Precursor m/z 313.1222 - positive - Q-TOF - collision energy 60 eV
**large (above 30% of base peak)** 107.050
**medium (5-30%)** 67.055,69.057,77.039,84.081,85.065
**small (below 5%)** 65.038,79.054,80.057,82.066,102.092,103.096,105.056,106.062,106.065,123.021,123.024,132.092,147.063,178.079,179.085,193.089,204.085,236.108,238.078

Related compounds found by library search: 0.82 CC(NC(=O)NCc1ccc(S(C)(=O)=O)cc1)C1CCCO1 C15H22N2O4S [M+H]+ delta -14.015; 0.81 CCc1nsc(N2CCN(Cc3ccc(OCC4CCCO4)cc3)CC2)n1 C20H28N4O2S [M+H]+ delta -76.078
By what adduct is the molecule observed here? [M+H]+
Which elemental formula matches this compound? C14H20N2O4S
How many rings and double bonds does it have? 6
Report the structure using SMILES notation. CS(=O)(=O)c1ccc(CNC(=O)NCC2CCCO2)cc1
Structure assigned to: 1-[(4-methanesulfonylphenyl)methyl]-3-[(oxolan-2-yl)methyl]urea
